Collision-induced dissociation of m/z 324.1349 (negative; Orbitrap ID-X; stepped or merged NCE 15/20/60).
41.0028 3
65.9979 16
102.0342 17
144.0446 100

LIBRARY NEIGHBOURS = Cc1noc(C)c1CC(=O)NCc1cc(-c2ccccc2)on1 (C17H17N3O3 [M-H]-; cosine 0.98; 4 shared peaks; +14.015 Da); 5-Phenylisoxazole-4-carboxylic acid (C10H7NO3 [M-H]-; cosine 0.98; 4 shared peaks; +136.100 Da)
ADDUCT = [M-H]-
FORMULA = C18H19N3O3
PRECURSOR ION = C18H18N3O3-
SMILES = Cn1cccc1C(O)CCNC(=O)c1cc(-c2ccccc2)on1
